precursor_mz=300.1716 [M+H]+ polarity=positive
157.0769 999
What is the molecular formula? C17H21N3O2. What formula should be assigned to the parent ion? C17H22N3O2+. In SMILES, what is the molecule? c1cnn(-c2ccc(CN3CCOCC34CCOC4)cc2)c1. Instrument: Bruker timsTOF Pro 2. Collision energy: 20 eV. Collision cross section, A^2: 173.3.
